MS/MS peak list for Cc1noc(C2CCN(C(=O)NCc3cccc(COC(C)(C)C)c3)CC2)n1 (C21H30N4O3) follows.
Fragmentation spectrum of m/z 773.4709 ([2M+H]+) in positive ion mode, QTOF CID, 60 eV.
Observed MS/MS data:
(82.066,8%) C5H8N+ / (121.066,22%) C8H9O+ / (146.061,14%) C9H8NO+ / (166.098,30%) C8H12N3O+ / (168.114,26%) C8H14N3O+ / (194.094,30%) C9H12N3O2+ / (313.166,100%) C17H21N4O2+ / (331.177,7%) C17H23N4O3+
Ion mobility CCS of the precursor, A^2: 279.0
